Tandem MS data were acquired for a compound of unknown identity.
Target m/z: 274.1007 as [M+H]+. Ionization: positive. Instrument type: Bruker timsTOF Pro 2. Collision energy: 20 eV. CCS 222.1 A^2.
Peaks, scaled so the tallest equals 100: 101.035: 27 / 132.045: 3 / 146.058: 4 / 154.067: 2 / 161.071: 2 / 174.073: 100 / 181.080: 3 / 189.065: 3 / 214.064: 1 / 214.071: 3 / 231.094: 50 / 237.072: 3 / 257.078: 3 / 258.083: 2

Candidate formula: C11H13F2N3O3. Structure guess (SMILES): Cc1c(NC(=O)CNC(N)=O)cccc1OC(F)F.
